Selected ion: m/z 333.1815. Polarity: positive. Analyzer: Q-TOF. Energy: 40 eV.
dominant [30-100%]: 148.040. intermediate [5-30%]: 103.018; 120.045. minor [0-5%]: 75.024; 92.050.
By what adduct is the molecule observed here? [M+H]+. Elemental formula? C18H24N2O4. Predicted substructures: ester, amide, benzene ring, pyrrolidine. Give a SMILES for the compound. CCCC1(C(=O)OCC)CCCN1C(=O)c1ccc(C(N)=O)cc1.
